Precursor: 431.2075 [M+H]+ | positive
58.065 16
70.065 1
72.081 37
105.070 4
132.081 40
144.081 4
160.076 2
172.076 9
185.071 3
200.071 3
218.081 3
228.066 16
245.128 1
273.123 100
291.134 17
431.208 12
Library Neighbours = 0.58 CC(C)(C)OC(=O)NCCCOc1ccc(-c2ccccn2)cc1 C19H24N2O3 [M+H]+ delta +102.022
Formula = C25H26N4O3
Fragments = 273.123 C15H17N2O3+, 132.081 C9H10N+, 72.081 C4H10N+
Smiles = Cc1c(C(O)=C2C(=O)C(=O)N(CCN(C)C)C2c2ccccc2)cnn1-c1ccccc1
Instrument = Orbitrap ID-X
Collision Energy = NCE 15/20/30/60 merged
